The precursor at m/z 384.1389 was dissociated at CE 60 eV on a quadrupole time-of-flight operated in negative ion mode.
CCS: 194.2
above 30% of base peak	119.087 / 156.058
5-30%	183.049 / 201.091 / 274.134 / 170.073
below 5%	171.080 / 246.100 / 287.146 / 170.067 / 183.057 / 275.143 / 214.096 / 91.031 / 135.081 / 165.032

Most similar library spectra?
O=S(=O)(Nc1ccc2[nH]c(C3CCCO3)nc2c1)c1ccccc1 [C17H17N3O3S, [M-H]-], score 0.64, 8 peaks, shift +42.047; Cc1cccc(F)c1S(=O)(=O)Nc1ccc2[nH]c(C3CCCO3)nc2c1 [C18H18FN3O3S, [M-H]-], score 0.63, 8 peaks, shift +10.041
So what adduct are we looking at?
[M-H]-
Possible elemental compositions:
C20H23N3O3S (+0.4 ppm), C11H23N5O10 (+4.4 ppm), C22H24ClNO3 (+4.4 ppm), C16H22F2N5O2P (-4.5 ppm); 101 CHNOPSFCl formulas within 10 ppm
What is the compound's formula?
C20H23N3O3S
Label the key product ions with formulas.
183.049 C9H11O2S-; 156.058 C9H6N3-; 119.087 C9H11-
Which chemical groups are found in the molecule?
aniline nitrogen; sulfonamide; benzene ring; imidazole
Inferred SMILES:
Cc1cc(C)c(S(=O)(=O)Nc2ccc3[nH]c(C4CCCO4)nc3c2)c(C)c1
